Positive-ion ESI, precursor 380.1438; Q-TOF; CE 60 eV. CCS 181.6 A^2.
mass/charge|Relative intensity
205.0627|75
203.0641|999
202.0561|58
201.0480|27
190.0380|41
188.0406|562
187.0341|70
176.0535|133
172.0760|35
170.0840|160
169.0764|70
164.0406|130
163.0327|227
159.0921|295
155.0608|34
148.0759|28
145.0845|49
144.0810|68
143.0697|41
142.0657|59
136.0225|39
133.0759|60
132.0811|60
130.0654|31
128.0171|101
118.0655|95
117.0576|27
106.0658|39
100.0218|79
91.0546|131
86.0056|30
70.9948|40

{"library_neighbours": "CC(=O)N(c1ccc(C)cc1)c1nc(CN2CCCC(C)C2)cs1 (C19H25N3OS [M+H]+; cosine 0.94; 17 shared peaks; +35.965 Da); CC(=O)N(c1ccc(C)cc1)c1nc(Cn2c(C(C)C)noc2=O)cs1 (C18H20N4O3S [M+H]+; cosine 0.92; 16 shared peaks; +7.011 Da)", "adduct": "[M+H]+", "neutral_mass": "379.1354", "formula": "C21H21N3O2S", "groups": "amide, aniline nitrogen, benzene ring, thiazole", "smiles": "CC(=O)N(c1ccc(C)cc1)c1nc(CN2CCOc3ccccc32)cs1"}
